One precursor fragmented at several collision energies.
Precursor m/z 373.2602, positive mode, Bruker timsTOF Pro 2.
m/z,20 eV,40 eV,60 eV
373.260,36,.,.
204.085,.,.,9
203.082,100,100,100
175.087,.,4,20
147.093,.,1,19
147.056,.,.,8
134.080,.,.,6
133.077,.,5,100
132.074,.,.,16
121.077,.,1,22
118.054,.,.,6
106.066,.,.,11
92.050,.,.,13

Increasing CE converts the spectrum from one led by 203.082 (C11H11N2O2+) to one led by 133.077 (C8H9N2+).
1. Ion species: [M+H]+
2. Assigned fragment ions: 203.082 C11H11N2O2+, 175.087 C10H11N2O+, 147.093 C9H11N2+, 133.077 C8H9N2+, 121.077 C7H9N2+, 106.066 C7H8N+, 92.050 C6H6N+
3. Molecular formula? C21H32N4O2
4. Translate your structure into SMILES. CN1CCC(=O)Nc2cc(C(=O)N3CCN(CCC(C)(C)C)CC3)ccc21
